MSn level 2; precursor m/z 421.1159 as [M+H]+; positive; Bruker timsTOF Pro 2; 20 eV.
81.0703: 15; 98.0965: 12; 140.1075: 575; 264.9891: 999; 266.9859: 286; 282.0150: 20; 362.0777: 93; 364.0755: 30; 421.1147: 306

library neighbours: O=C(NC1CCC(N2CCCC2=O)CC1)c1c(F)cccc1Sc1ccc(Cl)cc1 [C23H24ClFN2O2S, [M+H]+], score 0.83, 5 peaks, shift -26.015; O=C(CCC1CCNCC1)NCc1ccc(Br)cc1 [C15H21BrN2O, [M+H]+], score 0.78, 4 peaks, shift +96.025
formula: C21H22ClFN2O2S
fragments: 362.0777 C19H18ClFNOS+, 264.9891 C13H7ClFOS+, 140.1075 C8H14NO+
smiles: CC(=O)NC1CCC(NC(=O)c2c(F)cccc2Sc2ccc(Cl)cc2)CC1
